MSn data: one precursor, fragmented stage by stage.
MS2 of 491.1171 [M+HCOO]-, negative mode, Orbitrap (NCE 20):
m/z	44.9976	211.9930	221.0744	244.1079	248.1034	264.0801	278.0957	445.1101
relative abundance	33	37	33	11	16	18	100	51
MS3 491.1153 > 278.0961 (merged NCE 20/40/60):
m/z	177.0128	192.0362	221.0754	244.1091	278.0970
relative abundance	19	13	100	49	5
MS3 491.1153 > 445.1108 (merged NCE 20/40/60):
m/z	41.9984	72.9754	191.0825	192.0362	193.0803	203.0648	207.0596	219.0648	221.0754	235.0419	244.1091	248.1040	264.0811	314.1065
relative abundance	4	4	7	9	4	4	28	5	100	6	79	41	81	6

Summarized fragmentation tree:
C22H24ClN4O5S- -(CH2O2)-> C21H22ClN4O3S-
1. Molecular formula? C21H23ClN4O3S
2. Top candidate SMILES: c1(CNC(=O)CSc2c(CCC)cnc3c2c(=O)n(C)c(=O)n3C)ccccc1Cl
